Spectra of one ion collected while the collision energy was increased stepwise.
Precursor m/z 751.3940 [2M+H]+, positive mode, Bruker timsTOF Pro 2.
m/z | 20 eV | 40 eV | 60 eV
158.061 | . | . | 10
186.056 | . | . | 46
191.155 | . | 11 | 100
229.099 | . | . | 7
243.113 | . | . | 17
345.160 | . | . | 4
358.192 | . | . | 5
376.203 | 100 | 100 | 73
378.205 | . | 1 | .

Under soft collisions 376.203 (C23H26N3O2+) leads; under hard collisions 191.155 (C12H19N2+) leads.
Fragments: 376.203 C23H26N3O2+, 243.113 C14H15N2O2+, 191.155 C12H19N2+, 186.056 C11H8NO2+
Formula: C23H25N3O2
Smiles: c12ccccc1c(=O)[nH]c(CC(=O)N1CCN(C)C(Cc3ccccc3)C1)c2
